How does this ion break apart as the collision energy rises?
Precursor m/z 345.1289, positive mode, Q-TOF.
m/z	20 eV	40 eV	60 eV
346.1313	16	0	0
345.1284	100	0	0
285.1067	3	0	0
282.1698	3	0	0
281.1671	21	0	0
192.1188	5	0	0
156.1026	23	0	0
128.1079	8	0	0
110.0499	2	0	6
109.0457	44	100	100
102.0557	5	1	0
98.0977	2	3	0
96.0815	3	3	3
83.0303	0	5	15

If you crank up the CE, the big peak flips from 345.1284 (C15H22FN2O4S+) to 109.0457 (C7H6F+).
The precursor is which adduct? [M+H]+. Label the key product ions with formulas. 156.1026 C8H14NO2+; 109.0457 C7H6F+. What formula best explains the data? C15H21FN2O4S. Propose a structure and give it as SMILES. S(=O)(=O)(Cc1cccc(F)c1)NC1CCN(C(=O)COC)CC1.
